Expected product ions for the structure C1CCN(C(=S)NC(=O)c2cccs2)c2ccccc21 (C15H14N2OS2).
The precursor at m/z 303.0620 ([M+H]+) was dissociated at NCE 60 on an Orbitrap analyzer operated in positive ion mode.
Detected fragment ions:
abundant [>30%]: 106.065 [C7H8N+] 110.990 [C5H3OS+] 143.073 148.021 [C8H6NS+]. less abundant [5-30%]: 58.995 62.018 79.021 115.054 [C9H7+] 134.096 [C9H12N+] 142.065 160.075 176.053 [C10H10NS+].
